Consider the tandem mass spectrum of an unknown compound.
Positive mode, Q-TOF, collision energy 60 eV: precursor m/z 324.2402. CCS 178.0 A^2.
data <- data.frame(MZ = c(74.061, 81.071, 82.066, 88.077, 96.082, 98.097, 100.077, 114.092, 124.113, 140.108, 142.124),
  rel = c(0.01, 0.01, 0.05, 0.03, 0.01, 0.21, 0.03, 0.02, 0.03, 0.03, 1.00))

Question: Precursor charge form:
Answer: [M+H]+
Question: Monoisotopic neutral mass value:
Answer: 323.2321
Question: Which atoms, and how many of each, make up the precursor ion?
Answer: C16H30N5O2+
Question: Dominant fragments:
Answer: 142.124 C8H16NO+, 98.097 C6H12N+, 82.066 C5H8N+
Question: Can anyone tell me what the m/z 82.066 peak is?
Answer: C5H8N+
Question: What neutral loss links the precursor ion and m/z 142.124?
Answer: C8H14N4O
Question: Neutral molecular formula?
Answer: C16H29N5O2
Question: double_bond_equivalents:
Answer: 5
Question: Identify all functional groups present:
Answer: amide, alcohol, tertiary amine, piperidine, pyrazole
Question: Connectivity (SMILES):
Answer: Cc1n[nH]c(C)c1NC(=O)CN(C)CC1CCN(CCO)CC1
